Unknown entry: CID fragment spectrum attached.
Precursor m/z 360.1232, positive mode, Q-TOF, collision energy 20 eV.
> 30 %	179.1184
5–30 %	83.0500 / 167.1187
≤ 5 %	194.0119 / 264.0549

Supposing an [M+H]+ ion, M works out to 360.1232 - 1.0073 = 359.1159 Da.
Mass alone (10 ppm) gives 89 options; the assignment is C17H18ClN5O2, error +2.8 ppm, RDBE 11.
Breaking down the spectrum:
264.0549 C12H11ClN3O2+, loss of C5H8N2
194.0119 C8H5ClN3O+, loss of C9H14N2O
179.1184 C10H15N2O+, loss of C7H4ClN3O
167.1187 C9H15N2O+, loss of C8H4ClN3O
83.0500 C5H7O+, loss of C12H12ClN5O
Fragment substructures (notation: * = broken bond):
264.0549 *C1OCCC1CNC(=O)c1ncc(C#N)cc1Cl
194.0119 *CNC(=O)c1ncc(C#N)cc1Cl
179.1184 *CC1CCOC1c1cnn(CC)c1
167.1187 *C1CCOC1c1cnn(CC)c1
Final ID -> CCn1cc(C2OCCC2CNC(=O)c2ncc(C#N)cc2Cl)cn1 | C17H18ClN5O2
